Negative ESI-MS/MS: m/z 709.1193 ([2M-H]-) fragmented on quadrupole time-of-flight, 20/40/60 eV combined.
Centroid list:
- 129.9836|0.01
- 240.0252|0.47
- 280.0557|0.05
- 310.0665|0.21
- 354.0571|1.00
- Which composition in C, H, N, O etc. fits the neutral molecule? C14H14FN3O5S
- Moieties: carboxylic acid, aniline nitrogen, sulfonamide, benzene ring, pyrazole, aryl fluoride
- Proposed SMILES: O=C(O)c1cc(NS(=O)(=O)c2cnn(C3CCOC3)c2)ccc1F
